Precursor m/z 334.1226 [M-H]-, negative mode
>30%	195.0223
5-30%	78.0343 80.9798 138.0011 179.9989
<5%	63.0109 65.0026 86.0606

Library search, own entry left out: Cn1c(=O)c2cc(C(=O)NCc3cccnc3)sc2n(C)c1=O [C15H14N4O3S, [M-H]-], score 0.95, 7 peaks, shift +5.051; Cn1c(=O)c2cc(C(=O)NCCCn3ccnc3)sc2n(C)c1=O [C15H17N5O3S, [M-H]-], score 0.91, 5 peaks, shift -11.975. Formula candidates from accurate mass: C12H25F3NO2PS (+0.9 ppm), C11H22ClN7OS (+1.1 ppm), C16H21N3O3S (-1.5 ppm), C9H18FN9O2S (+3.2 ppm), C12H24ClF2NO5 (-3.7 ppm); 31 CHNOPSFCl formulas within 5 ppm. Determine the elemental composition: C16H21N3O3S. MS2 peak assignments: 86.0606 C4H8NO-; 78.0343 C5H4N-; 65.0026 C4HO-. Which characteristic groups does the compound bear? amide; thiophene; pyrimidine. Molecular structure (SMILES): Cn1c(=O)c2cc(C(=O)NC3CCCCCC3)sc2n(C)c1=O. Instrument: Orbitrap ID-X. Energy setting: NCE 60.
